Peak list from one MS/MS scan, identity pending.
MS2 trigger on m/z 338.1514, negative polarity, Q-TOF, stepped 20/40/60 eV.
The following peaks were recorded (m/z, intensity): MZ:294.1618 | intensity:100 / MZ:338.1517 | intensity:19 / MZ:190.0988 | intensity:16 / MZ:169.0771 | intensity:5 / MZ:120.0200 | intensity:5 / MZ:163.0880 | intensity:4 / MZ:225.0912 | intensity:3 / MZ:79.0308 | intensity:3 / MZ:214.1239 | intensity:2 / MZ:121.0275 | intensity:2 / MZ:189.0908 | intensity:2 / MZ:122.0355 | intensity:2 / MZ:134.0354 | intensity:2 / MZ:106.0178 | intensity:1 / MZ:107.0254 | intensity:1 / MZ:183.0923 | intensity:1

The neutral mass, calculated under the [M-H]- assumption, is 338.1514 + 1.0073 = 339.1587 Da.
We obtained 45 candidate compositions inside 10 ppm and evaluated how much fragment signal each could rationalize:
C19H21N3O3 +1.1 ppm, 100%
C16H22FN3O4 -2.2 ppm, 98%
C13H22N7O2P +4.2 ppm, 100%
C12H18FN9O2 +5.7 ppm, 100%
Coverage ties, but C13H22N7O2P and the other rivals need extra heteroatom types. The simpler C19H21N3O3 is right (+1.1 ppm; RDBE 11).
Candidate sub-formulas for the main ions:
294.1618 C18H20N3O-, loss of carbon dioxide (CO2)
190.0988 C10H12N3O-, loss of C9H8O2
120.0200 C5H2N3O-, loss of C14H18O2
Substructure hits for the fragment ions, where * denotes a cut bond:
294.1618 *c1cnc(C(=O)N(CCc2ccccc2)C2CCCC2)cn1
190.0988 *c1cnc(C(=O)N(*)C2CCCC2)cn1
The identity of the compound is c1ccc(CCN(C(=O)c2cnc(C(=O)O)cn2)C2CCCC2)cc1, formula C19H21N3O3.
